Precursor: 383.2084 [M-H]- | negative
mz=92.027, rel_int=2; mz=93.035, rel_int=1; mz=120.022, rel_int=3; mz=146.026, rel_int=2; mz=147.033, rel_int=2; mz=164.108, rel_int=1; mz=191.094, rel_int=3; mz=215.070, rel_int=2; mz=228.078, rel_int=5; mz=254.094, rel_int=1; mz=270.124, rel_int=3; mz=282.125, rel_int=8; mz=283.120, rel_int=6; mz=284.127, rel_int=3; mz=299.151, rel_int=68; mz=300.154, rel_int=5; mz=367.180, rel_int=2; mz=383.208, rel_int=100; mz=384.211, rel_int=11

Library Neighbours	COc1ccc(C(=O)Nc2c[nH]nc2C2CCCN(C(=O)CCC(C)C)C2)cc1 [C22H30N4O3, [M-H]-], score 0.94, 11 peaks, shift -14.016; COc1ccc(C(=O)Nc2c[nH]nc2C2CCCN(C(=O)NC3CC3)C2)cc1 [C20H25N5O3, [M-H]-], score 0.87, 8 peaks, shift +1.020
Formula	C21H28N4O3
Fragments	299.151 C16H19N4O2-; 283.120 C15H15N4O2-; 282.125 C16H16N3O2-; 228.078 C12H10N3O2-; 191.094 C9H11N4O-
Rdbe	10
Groups	amide; methoxy; benzene ring; piperidine; pyrazole
Smiles	COc1ccc(C(=O)Nc2c[nH]nc2C2CCCN(C(=O)CC(C)C)C2)cc1
Instrument	Bruker timsTOF Pro 2
Collision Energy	stepped 20/40/60 eV
Ccs	207.2
